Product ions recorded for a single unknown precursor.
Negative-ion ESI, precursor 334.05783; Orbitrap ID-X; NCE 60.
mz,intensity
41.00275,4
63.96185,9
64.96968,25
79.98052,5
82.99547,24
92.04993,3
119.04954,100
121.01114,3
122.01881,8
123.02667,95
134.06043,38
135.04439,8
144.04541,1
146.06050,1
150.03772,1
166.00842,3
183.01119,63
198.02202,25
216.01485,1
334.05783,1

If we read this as [M-H]-, the neutral should be 334.05783 + 1.0073 = 335.0651 Da.
Mass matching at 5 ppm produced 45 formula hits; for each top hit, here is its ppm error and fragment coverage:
C16H17NO3S2 +0.4 ppm, 100%
C13H18FNO4S2 -3.0 ppm, 100%
C11H12F3N5O2S -3.8 ppm, 100%
Result: C16H17NO3S2 (+0.4 ppm, RDBE 9). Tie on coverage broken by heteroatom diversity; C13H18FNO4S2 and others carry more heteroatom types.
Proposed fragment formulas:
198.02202 C8H8NO3S-, loss of C8H8S
183.01119 C8H7O3S-, loss of C8H9NS
123.02667 C7H7S-, loss of C9H9NO3S
119.04954 C8H7O-, loss of C8H9NO2S2
64.96968 HO2S-, loss of C16H15NOS
Fragment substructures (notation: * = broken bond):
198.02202 *NS(=O)(=O)c1cccc(C(C)=O)c1
183.01119 *S(=O)(=O)c1cccc(C(C)=O)c1
123.02667 *C1(c2cccs2)CC1
119.04954 *c1cccc(C(C)=O)c1
Compound: CC(=O)c1cccc(S(=O)(=O)NCC2(c3cccs3)CC2)c1; Formula: C16H17NO3S2
